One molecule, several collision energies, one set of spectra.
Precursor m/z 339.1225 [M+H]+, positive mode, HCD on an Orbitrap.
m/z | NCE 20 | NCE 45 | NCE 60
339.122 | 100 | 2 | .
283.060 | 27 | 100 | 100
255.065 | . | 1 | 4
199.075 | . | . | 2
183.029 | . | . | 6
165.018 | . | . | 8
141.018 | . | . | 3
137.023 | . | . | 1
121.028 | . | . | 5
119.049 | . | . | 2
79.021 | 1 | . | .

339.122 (C20H19O5+) rules the low-energy spectrum, and 283.060 (C16H11O5+) rules the high-energy one.
- Identify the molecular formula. C20H18O5
- Assigned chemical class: Phenylpropanoids and polyketides / Isoflavonoids
- Structural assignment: CC1(C)CCc2c(cc3occ(-c4ccc(O)cc4)c(=O)c3c2O)O1
- Substance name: Dihydroalpinumisoflavone
